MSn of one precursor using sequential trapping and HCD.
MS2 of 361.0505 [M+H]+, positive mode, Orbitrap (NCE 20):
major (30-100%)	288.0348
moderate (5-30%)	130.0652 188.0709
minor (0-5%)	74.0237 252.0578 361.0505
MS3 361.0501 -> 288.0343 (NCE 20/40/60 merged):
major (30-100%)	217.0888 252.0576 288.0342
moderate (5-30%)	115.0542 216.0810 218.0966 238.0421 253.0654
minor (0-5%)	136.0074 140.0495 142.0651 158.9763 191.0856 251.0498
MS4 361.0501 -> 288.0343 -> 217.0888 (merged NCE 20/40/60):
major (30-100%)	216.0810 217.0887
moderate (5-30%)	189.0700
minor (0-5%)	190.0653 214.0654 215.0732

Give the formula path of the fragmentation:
C18H15Cl2N2O2+ -(C2H3NO2)-> C16H12Cl2N+ -(Cl2H)-> C16H11N+
- Composition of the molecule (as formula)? C18H14Cl2N2O2
- Compound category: Harmala alkaloids
- Proper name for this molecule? GNF-Pf-4188
- Report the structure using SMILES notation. c1cccc2[nH]c3c(c12)CC(C(=O)O)NC3c1ccc(Cl)cc1Cl
